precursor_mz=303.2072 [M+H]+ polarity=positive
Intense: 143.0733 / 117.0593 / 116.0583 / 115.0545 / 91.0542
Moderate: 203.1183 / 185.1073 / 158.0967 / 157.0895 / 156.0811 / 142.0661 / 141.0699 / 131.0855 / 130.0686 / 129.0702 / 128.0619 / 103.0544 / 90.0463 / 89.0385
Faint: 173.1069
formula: C18H26N2O2
fragments: 158.0967 C11H12N+, 143.0733 C10H9N+, 131.0855 C10H11+, 115.0545 C9H7+, 91.0542 C7H7+
diagnostic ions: 91.0542 = benzyl/tropylium
rdbe: 7
groups: alcohol; tertiary amine; nitrile; benzene ring
smiles: CC(C)(C#N)c1ccccc1CN(CCO)C1CCOCC1
instrument: Bruker timsTOF Pro 2
collision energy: 60 eV
ccs: 170.2
